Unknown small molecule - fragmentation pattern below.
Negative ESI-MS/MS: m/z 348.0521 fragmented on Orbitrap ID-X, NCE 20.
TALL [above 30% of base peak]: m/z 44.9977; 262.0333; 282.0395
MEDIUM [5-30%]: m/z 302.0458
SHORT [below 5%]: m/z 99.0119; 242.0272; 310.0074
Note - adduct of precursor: [M+HCOO]-. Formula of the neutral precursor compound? C13H12F3NO2S. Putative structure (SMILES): s1cc(-c2ccco2)cc1CNC(=O)CCC(F)(F)F.
